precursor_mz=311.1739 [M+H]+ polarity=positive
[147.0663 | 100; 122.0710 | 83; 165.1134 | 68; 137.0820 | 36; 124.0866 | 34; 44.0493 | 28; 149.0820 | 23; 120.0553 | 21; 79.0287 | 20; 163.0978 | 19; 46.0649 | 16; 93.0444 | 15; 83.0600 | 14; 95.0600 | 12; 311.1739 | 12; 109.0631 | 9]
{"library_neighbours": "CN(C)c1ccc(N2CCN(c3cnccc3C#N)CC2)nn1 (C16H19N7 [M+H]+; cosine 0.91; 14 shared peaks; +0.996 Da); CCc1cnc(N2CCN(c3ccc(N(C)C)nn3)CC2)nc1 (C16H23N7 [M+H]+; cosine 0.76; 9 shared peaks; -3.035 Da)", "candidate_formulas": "C14H23ClN6 (-2.1 ppm), C15H18N8 (+3.8 ppm), C7H19F5N8 (+4.3 ppm); 14 CHNOPSFCl formulas within 5 ppm", "formula": "C15H18N8", "smiles": "C1CN(c2nccnc2C#N)CCN1c1ccc(N(C)C)nn1", "instrument": "Orbitrap ID-X", "collision_energy": "NCE 60"}
